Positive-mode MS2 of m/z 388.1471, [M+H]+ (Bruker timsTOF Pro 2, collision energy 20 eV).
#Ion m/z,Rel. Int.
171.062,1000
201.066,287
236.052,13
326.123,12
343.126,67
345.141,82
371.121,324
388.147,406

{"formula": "C20H19F2N3O3", "smiles": "Cc1ccc(-n2[nH]c(C(=O)NCc3cccc(OCC(F)F)c3)cc2=O)cc1", "name": "N-{[3-(2,2-difluoroethoxy)phenyl]methyl}-1-(4-methylphenyl)-5-oxo-2,5-dihydro-1H-pyrazole-3-carboxamide"}
